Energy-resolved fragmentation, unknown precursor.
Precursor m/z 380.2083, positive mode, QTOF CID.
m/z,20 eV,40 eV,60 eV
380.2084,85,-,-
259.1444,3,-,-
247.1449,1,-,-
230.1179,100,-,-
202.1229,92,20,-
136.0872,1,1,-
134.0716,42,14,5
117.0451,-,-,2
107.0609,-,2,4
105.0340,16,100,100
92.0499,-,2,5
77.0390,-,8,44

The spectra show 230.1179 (C14H16NO2+) as the strongest signal at low energy, with 105.0340 (C7H5O+) taking its place at high energy.
ADDUCT: [M+H]+
FORMULA: C21H25N5O2
SMILES: C1c2cnc(N)nc2CCN1C(=O)C1(C)CCCN(C(=O)c2ccccc2)C1
